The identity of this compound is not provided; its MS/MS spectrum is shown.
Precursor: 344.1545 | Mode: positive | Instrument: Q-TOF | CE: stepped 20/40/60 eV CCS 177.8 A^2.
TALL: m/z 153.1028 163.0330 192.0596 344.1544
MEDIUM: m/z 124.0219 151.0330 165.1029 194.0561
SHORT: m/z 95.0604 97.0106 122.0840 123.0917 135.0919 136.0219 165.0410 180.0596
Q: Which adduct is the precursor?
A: [M+H]+
Q: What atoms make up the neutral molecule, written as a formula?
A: C17H21N5OS
Q: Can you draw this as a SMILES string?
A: Cc1nc(NCC2CCOC2c2ccnn2C)c2c(C)csc2n1
